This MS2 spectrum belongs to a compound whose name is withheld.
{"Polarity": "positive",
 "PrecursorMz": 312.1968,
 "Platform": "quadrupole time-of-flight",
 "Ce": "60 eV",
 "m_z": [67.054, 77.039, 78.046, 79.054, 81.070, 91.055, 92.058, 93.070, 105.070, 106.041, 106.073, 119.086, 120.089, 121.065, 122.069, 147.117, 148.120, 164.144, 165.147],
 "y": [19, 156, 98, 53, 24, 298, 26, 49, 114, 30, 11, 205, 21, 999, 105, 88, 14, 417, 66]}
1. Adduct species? [M+H-H2O]+
2. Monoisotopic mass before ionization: 329.1991
3. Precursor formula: C20H26NO2+
4. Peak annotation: 164.144 C11H18N+; 121.065 C8H9O+; 91.055 C7H7+
5. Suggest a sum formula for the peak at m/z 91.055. C7H7+
6. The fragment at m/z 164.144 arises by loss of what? C9H8O2
7. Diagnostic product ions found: 121.065 = methoxybenzyl; 91.055 = benzyl/tropylium; 77.039 = phenyl
8. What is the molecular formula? C20H27NO3
9. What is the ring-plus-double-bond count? 8
10. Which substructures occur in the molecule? amide; alcohol; methoxy; benzene ring
11. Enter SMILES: COc1ccc(CC(=O)NCC2(O)C3CC4CC(C3)CC2C4)cc1
